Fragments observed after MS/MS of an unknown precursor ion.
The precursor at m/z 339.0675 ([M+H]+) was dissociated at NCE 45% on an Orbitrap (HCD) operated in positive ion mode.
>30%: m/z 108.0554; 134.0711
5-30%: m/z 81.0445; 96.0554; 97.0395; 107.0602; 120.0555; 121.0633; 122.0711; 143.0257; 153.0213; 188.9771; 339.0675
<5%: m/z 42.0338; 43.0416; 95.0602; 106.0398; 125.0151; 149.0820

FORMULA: C14H15ClN4O2S
SMILES: Cc1ccc(S(=O)(=O)NC2CN(c3cnccn3)C2)cc1Cl
